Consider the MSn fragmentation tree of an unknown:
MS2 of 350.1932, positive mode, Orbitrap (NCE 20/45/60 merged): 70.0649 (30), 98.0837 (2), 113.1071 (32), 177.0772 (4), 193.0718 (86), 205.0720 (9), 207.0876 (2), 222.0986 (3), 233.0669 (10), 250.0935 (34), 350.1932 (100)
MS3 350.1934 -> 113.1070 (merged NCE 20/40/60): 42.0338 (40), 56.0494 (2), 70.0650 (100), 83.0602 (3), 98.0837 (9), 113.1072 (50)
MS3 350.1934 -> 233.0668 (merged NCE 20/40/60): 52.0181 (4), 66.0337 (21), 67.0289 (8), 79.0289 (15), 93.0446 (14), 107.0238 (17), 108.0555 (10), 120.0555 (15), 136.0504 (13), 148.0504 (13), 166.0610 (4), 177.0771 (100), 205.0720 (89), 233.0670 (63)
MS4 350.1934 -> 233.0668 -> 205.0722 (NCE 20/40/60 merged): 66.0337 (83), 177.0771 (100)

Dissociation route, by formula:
C15H24N7O3+ -(C9H11N5O3)-> C6H13N2+
C15H24N7O3+ -(C5H15N3)-> C10H9N4O3+ -(CO)-> C9H9N4O2+
{"adduct": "[M+H]+", "formula": "C15H23N7O3", "smiles": "CN1CCN(Cc2nc3c(c(=O)n(C)c(=O)n3C)n2CC(N)=O)CC1"}
